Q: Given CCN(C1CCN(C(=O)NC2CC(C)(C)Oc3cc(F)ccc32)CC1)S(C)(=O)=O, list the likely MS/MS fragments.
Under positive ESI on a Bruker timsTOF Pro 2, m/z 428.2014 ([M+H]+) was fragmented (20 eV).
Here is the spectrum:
127.087 7 C6H11N2O+
179.088 100 C11H12FO+
207.118 3
233.097 13
250.123 36 C14H17FNO2+
428.202 23 C20H31FN3O4S+
CCS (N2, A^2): 198.0
